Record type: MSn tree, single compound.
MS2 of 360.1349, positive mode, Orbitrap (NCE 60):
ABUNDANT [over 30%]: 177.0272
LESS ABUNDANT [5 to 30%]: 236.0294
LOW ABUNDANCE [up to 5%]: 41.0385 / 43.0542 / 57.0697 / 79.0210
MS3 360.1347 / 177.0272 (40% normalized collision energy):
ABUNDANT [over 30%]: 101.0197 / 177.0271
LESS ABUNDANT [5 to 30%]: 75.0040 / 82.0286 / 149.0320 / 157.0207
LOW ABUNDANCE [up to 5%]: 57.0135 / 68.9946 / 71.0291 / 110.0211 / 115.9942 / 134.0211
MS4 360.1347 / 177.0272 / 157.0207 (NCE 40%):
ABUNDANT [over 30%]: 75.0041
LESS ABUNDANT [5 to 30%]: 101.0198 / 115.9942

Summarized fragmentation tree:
C16H21F3N3OS+, minus C10H17NS gives C6H4F3N2O+, minus FH gives C6H3F2N2O+
How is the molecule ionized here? [M+H]+. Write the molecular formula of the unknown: C16H20F3N3OS. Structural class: Azoles / Pyrazoles. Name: Penthiopyrad. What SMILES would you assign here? CC(C)CC(C)c1sccc1NC(=O)c1cn(C)nc1C(F)(F)F.
